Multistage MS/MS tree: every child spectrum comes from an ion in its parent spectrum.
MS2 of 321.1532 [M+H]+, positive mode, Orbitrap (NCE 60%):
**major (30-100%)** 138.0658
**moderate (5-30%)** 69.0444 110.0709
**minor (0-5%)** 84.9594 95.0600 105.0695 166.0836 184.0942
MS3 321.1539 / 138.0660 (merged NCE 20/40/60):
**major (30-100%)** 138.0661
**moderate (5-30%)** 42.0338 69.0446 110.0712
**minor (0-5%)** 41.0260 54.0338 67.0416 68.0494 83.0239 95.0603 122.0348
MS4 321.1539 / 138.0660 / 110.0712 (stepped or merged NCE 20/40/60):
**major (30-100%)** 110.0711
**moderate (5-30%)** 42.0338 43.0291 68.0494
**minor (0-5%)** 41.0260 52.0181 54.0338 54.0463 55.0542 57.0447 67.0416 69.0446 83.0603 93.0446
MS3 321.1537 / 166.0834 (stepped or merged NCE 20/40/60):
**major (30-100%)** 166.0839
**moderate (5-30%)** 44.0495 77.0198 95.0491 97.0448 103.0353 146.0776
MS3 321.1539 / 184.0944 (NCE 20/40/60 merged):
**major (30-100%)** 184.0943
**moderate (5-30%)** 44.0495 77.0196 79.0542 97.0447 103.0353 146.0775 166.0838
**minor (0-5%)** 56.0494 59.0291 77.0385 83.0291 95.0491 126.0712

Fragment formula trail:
C13H20F3N4O2+, minus C7H12F3NO gives C6H8N3O+, minus CO gives C5H8N3+
C13H20F3N4O2+, minus C6H9N3O2 gives C7H11F3N+
C13H20F3N4O2+, minus C6H7N3O gives C7H13F3NO+
Formula: C13H19F3N4O2
Smiles: Cc1cc(NC(=O)N2CCCC(O)(C(F)(F)F)CC2)n(C)n1
Name: N-(1,3-dimethyl-1H-pyrazol-5-yl)-4-hydroxy-4-(trifluoromethyl)azepane-1-carboxamide
